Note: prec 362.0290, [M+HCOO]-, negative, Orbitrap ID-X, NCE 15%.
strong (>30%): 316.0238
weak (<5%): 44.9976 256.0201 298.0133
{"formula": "C13H16ClNO2S2", "groups": "amide, alcohol, thioether, benzene ring, aryl chloride", "smiles": "O=C(NCC1(O)CSCCSC1)c1cccc(Cl)c1"}
